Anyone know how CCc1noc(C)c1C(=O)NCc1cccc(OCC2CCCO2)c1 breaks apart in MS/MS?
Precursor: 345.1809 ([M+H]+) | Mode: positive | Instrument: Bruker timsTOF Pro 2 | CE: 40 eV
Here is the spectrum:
strong (>30%): 84.057 91.054 107.049 121.065 145.065 147.081
medium (5-30%): 85.065 96.045 105.070 117.070 138.055 145.102
